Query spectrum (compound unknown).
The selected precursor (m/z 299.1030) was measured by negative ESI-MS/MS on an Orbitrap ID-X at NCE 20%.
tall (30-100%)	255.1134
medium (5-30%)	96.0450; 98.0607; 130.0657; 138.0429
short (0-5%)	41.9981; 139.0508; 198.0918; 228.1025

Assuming [M-H]-, what neutral mass results? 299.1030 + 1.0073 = 300.1103 Da.
Formula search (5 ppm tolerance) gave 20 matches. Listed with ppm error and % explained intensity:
C16H16N2O4 -2.4 ppm, 100%
C8H18ClFN6O3 -3.4 ppm, 97%
C9H16N8O2S -4.7 ppm, 98%
Rather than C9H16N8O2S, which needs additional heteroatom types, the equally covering C16H16N2O4 is selected (-2.4 ppm, RDBE 10).
Peak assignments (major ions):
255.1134 C15H15N2O2-, loss of carbon dioxide (CO2)
139.0508 C6H7N2O2-, loss of C10H8O2
138.0429 C6H6N2O2-, loss of C10H9O2
130.0657 C9H8N-, loss of C7H7NO4
98.0607 C5H8NO-, loss of C11H7NO3
96.0450 C5H6NO-, loss of C11H9NO3
Assign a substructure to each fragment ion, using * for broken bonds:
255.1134 *C1(NC(=O)c2c(C)noc2C)CCc2ccccc21
139.0508 *NC(=O)c1c(C)noc1C
138.0429 *NC(=O)c1c(C)noc1C
130.0657 *NC1(*)CCc2ccccc21
Compound: Cc1noc(C)c1C(=O)NC1(C(=O)O)CCc2ccccc21; Formula: C16H16N2O4
